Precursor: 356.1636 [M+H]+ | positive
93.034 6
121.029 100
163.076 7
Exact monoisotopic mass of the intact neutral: 355.1566
Formulas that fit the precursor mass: C16H25N3O4S (-0.7 ppm), C19H21F4NO (+1.1 ppm), C17H21N7S (-4.5 ppm), C11H20F3N7O3 (-4.6 ppm), C16H26ClN5S (-9.6 ppm); 57 CHNOPSFCl formulas within 10 ppm
Suggest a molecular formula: C16H25N3O4S
How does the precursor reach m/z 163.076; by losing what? C6H15N3O2S
Rings/DBs: 6
SMILES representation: CC(C)Oc1ccc(C(=O)N2CCN(S(=O)(=O)N(C)C)CC2)cc1
Instrument: Bruker timsTOF Pro 2
Energy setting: 40 eV
CCS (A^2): 188.2
